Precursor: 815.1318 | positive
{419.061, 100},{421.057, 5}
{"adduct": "[2M+Na]+", "neutral_mass": "396.0711", "formula": "C18H18ClFN2O3S", "instrument": "Bruker timsTOF Pro 2", "collision_energy": "20 eV", "ccs": "279.4"}
